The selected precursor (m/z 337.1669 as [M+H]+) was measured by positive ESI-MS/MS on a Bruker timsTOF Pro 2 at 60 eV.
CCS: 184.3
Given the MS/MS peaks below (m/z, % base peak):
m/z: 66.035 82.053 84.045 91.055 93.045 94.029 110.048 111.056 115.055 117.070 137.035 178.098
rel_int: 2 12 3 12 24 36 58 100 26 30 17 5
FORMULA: C19H20N4O2
GROUPS: nitrile; urea; benzene ring; pyridine
SMILES: N#CCCCOc1cccnc1NC(=O)NC1Cc2ccccc2C1
